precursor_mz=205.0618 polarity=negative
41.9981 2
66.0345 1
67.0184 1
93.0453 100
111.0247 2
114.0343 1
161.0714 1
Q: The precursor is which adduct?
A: [M-H]-
Q: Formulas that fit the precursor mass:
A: C10H10N2O3 (-0.3 ppm), C8H12F2N2S (+0.7 ppm), C5H11ClN6O (+3.8 ppm)
Q: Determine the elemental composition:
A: C10H10N2O3
Q: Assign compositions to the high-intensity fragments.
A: 93.0453 C5H5N2-
Q: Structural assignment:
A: O=C(O)C1CC1C(=O)Nc1ccncc1
Q: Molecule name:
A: rac-(1r,2s)-2-[(pyridin-4-yl)carbamoyl]cyclopropane-1-carboxylic acid
Q: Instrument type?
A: Orbitrap ID-X
Q: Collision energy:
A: 60% (normalized)
